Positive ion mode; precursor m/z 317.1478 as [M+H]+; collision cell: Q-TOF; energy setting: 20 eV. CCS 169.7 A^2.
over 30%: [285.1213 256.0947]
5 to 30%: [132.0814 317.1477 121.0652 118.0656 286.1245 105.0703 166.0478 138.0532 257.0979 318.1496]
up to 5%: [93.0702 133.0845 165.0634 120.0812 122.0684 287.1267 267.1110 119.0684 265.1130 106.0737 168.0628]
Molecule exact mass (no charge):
316.1399
Q: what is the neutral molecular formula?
C15H19F3N2O2
Formula, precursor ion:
C15H20F3N2O2+
Key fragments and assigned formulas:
285.1213 C14H16F3N2O+, 256.0947 C13H13F3NO+, 166.0478 C6H7F3NO+, 138.0532 C5H7F3N+, 121.0652 C8H9O+, 118.0656 C8H8N+, 105.0703 C8H9+, 93.0702 C7H9+
Structure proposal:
N1CC(C(=O)NCc2ccccc2COC)C(C(F)(F)F)C1
